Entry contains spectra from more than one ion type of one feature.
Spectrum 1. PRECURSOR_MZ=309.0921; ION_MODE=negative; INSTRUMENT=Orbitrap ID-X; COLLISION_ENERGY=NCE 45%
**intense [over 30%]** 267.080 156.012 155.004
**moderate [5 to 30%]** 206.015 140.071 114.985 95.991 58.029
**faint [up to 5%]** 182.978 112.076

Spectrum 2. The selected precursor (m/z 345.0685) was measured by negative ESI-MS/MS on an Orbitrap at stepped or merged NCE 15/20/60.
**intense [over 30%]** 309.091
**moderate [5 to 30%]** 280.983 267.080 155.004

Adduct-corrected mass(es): 310.0994 from 309.0921 as [M-H]-, 310.0991 from 345.0685 as [M+Cl]-.
1. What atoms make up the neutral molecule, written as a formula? C14H18N2O4S
2. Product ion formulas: from the [M-H]- precursor, 267.080 C12H15N2O3S-, 156.012 C6H6NO2S-, 155.004 C6H5NO2S-, 140.071 C7H10NO2-, 95.991 C4H2NS-
3. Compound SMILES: C1CN(C(C)=O)CC1(C)C(=O)Nc1cc(C(=O)OC)cs1
